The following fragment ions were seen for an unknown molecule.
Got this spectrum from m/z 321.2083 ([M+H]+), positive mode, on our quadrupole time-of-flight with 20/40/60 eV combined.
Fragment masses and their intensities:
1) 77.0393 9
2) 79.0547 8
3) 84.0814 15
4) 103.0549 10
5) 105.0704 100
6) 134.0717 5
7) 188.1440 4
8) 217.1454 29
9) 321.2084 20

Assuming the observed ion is [M+H]+, M is 321.2083 - 1.0073 = 320.2010 Da.
Within 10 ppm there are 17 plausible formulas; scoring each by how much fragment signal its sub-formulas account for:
C17H25FN4O -0.7 ppm, 95%
C20H24N4 +2.9 ppm, 95%
C17H28N4S -7.6 ppm, 95%
Parsimony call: C20H24N4 (+2.9 ppm, RDBE 11) beats C17H28N4S, which covers the fragments equally but needs more heteroatom kinds.
Major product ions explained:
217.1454 C12H17N4+, loss of C8H8
134.0717 C7H8N3+, loss of C13H17N
105.0704 C8H9+, loss of C12H16N4
103.0549 C8H7+, loss of C12H18N4
84.0814 C5H10N+, loss of C15H15N3; tetrahydropyridinium (piperidine type)
79.0547 C6H7+, loss of C14H18N4
77.0393 C6H5+, loss of C14H20N4; phenyl
Rough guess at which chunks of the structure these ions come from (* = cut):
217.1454 *N1CCC(Nc2nc(C)ccc2C#N)CC1
134.0717 *Nc1nc(C)ccc1C#N
105.0704 *C(C)c1ccccc1
103.0549 *C(C)c1ccccc1
The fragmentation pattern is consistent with Cc1ccc(C#N)c(NC2CCN(C(C)c3ccccc3)CC2)n1, formula C20H24N4.
